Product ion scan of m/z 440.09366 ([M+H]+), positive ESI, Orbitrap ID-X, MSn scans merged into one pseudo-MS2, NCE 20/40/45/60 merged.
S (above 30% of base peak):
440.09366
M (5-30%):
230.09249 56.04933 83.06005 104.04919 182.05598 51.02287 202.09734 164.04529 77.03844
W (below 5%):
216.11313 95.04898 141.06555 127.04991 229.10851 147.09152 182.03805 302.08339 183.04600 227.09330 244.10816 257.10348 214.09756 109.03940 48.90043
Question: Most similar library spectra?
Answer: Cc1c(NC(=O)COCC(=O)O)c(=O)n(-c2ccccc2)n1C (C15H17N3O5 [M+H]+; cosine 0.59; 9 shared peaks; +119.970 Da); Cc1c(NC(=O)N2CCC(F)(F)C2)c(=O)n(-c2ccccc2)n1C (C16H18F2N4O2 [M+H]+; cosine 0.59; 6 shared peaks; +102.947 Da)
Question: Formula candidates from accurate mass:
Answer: C21H18ClN5O2S (-1.3 ppm), C16H20F3N3O4S2 (+3.8 ppm), C12H25ClF2N5O2PS2 (+4.5 ppm); 134 CHNOPSFCl formulas within 5 ppm
Question: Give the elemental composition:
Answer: C21H18ClN5O2S
Question: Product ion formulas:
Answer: 104.04919 C7H6N+; 83.06005 C4H7N2+; 77.03844 C6H5+
Question: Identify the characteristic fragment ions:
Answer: 77.03844 = phenyl
Question: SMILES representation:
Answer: Cc1c(N=C2SCC(=O)N2N=Cc2ccccc2Cl)c(=O)n(-c2ccccc2)n1C
